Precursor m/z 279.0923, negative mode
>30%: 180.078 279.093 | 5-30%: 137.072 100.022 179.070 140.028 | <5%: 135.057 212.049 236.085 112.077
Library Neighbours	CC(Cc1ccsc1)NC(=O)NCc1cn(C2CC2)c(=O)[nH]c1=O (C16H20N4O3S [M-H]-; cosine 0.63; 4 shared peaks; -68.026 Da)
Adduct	[M-H]-
Formula	C12H16N4O2S
Fragments	140.028 C5H6N3S-; 137.072 C7H9N2O-; 135.057 C7H7N2O-
Smiles	O=C(Nc1nnc(C2CC2)s1)N1CCC2CC2(O)C1
Instrument	Bruker timsTOF Pro 2
Collision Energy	20 eV
Ccs	166.8
